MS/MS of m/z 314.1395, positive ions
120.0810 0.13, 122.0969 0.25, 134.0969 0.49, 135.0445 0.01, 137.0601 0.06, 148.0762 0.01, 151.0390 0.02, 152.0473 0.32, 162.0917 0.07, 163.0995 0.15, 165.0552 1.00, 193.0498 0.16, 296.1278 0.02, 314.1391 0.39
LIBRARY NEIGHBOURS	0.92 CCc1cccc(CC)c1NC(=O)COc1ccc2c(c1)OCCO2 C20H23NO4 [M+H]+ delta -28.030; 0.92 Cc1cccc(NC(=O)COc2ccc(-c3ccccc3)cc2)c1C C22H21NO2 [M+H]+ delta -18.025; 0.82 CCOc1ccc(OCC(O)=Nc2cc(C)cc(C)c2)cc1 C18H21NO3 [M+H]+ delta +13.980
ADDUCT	[M+H]+
FORMULA	C18H19NO4
GROUPS	amide, benzene ring
SMILES	c1c(OCC(=O)Nc2ccc(C)cc2C)ccc2c1OCCO2
INSTRUMENT	Bruker timsTOF Pro 2
COLLISION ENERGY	20 eV
CCS	179.1
